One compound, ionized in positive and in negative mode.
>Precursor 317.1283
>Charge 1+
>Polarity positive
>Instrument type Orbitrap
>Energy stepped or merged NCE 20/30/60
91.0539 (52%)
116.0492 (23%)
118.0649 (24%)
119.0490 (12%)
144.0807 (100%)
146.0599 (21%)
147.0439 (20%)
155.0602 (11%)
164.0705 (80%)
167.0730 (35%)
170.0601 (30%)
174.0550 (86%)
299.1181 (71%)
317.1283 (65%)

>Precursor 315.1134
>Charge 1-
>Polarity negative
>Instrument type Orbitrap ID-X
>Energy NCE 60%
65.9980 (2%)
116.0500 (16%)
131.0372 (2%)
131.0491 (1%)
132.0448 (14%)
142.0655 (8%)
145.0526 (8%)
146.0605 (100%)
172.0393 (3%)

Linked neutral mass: 316.1210 from 317.1283 as [M+H]+; 316.1207 from 315.1134 as [M-H]-
1. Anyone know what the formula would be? C20H16N2O2
2. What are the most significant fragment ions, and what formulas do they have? from the [M-H]- precursor, 146.0605 C9H8NO-, 145.0526 C9H7NO-, 142.0655 C10H8N-, 132.0448 C8H6NO-, 116.0500 C8H6N-
3. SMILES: Cc1ccc2onc(CC(=O)Nc3ccc4ccccc4c3)c2c1
